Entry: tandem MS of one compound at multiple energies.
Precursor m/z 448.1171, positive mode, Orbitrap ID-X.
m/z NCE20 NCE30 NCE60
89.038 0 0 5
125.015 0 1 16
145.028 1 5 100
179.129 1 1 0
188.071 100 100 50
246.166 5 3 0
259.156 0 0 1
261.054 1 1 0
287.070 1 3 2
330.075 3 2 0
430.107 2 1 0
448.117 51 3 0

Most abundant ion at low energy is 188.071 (C11H10NO2+); at high energy it is 145.028 (C9H5O2+).
Which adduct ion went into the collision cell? [M+H]+
Deduce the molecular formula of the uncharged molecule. C23H18ClN5O3
Predicted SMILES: O=C(NCCn1ncc2c(=O)n(Cc3cccc(Cl)c3)cnc21)c1cc2ccccc2o1
